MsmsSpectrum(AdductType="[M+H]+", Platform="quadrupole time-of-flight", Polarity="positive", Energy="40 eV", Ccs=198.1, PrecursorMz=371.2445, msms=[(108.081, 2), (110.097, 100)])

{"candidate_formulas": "C13H32ClFN8O (+0.2 ppm), C21H30N4O2 (+0.9 ppm), C17H35FO7 (+1.5 ppm); 35 CHNOPSFCl formulas within 10 ppm", "formula": "C21H30N4O2", "fragments": "110.097 C7H12N+", "smiles": "O=C(Cc1ccc(NC(=O)C23CCCN2CCC3)cc1)N1CCN(C)CC1"}
